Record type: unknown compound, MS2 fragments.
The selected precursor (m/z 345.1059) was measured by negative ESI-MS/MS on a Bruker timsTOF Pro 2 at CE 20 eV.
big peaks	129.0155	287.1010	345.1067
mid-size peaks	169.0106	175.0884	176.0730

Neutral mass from [M-H]-: 345.1059 + 1.0073 = 346.1132 Da.
The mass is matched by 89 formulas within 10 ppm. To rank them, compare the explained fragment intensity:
C13H22N4O3S2 -0.5 ppm, 100%
C18H16F2N2O3 +0.8 ppm, 100%
C13H14N8O4 -1.8 ppm, 100%
C12H18N4O8 +2.1 ppm, 100%
Peak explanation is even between C18H16F2N2O3 and C13H14N8O4. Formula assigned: C18H16F2N2O3 (+0.8 ppm, RDBE 11).
Explaining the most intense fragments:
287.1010 C16H13F2N2O-, loss of C2H2O2
169.0106 C8H3F2O2-, loss of C10H12N2O
129.0155 C6H3F2O-, loss of C12H12N2O2
Compound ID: 2-(3,4-difluorophenoxy)-N-(1-methyl-2-oxo-1,2,3,4-tetrahydroquinolin-6-yl)acetamide; molecular formula C18H16F2N2O3; SMILES CN1C(=O)CCc2cc(NC(=O)COc3ccc(F)c(F)c3)ccc21
